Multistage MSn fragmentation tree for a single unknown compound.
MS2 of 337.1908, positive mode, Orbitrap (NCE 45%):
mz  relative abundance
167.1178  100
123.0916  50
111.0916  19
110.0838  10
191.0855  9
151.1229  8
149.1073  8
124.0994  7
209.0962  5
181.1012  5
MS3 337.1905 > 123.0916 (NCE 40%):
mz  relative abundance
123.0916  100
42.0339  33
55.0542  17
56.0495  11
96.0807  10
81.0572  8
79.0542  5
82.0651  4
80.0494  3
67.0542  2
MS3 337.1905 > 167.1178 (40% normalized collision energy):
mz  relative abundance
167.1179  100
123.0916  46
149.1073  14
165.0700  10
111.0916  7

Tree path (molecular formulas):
C21H25N2O2+ -(C14H14O2)-> C7H11N2+
C21H25N2O2+ -(C12H10O)-> C9H15N2O+
State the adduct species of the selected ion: [M+H]+. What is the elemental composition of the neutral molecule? C21H24N2O2. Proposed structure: Cc1nn(CC(O)COc2ccc(-c3ccccc3)cc2)c(C)c1C. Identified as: 3-(4-phenylphenoxy)-1-(3,4,5-trimethylpyrazolyl)propan-2-ol.
